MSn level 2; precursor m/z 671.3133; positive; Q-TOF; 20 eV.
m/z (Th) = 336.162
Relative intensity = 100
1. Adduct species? [2M+H]+
2. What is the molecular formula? C18H22FNO4
